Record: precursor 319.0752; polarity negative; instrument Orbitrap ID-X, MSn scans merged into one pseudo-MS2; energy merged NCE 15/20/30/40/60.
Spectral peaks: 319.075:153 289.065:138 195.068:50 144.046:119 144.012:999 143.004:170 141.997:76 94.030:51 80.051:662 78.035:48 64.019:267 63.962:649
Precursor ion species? [M-H]-
Possible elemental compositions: C18H13ClN4 (-1.2 ppm), C15H16N2O4S (-1.9 ppm), C9H19Cl2FN4O3 (+2.0 ppm), C10H19F3N2O2S2 (-4.8 ppm), C9H22Cl2N4O2S (-4.9 ppm); 41 CHNOPSFCl formulas within 5 ppm
Give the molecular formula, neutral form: C15H16N2O4S
Top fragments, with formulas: 144.012 C5H6NO2S-, 143.004 C5H5NO2S-, 80.051 C5H6N-, 64.019 C4H2N-, 63.962 O2S-
In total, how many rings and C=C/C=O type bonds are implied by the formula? 9
Structure, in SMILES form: Cn1cc(S(=O)(=O)N2CCCc3ccccc32)cc1C(=O)O
